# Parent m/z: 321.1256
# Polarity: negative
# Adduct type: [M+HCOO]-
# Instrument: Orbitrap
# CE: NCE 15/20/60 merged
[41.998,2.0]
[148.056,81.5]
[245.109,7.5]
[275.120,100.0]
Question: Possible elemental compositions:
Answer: C15H17FN2O2 (0.0 ppm), C8H17FN8S (-2.5 ppm), C10H20F4N2S (-3.4 ppm); 12 CHNOPSFCl formulas within 5 ppm
Question: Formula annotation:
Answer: C15H17FN2O2
Question: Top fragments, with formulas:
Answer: 275.120 C15H16FN2O2-; 245.109 C14H14FN2O-; 148.056 C9H7FN-
Question: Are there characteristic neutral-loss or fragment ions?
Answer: 41.998 = cyanate
Question: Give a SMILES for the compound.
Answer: Cc1cc(F)cc2[nH]c(C(=O)NC3(CCO)CC3)cc12
